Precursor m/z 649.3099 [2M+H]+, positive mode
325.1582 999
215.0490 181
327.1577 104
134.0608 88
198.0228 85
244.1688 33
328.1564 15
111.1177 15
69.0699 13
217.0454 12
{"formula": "C16H24N2O3S", "precursor_ion": "C32H49N4O6S2+", "fragments": "325.1582 C16H25N2O3S+, 244.1688 C16H22NO+, 198.0228 C8H8NO3S+, 134.0608 C8H8NO+", "smiles": "Cc1ccc(S(N)(=O)=O)c(C(=O)NC2CCC(C)(C)CC2)c1", "instrument": "Bruker timsTOF Pro 2", "collision_energy": "stepped 20/40/60 eV", "ccs": "259.4"}
